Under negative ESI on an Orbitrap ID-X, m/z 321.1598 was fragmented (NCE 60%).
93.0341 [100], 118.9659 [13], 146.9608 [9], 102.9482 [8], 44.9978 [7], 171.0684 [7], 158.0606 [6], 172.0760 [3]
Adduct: [M-H]-
Formula: C20H22N2O2
Fragments: 171.0684 C11H9NO-, 158.0606 C10H8NO-, 93.0341 C6H5O-
Smiles: Cc1ccc2[nH]c(CNCCCOc3ccccc3)cc(=O)c2c1
